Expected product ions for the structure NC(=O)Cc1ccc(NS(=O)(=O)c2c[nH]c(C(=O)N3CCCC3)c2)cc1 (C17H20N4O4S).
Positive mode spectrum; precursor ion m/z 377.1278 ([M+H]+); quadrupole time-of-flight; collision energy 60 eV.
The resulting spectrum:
(227.052,52) / (179.085,122) / (179.080,250) / (164.094,203) C9H12N2O+ / (155.975,38) C5H2NO3S+ / (139.992,32) C4H2N3OS+ / (124.076,105) / (116.055,28) / (110.024,26) / (109.013,27) / (107.061,60) C6H7N2+ / (106.065,1000) C7H8N+ / (98.061,37) C5H8NO+ / (94.028,118) C5H4NO+ / (93.021,33) / (80.049,101) C5H6N+ / (79.055,34) C6H7+ / (72.081,447) C4H10N+ / (70.065,245) C4H8N+ / (66.033,42) C4H4N+
